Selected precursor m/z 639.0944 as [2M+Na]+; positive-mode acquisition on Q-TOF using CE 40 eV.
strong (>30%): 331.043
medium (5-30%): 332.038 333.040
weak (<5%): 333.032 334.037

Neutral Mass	308.0528
Formula	C15H11ClF2N2O
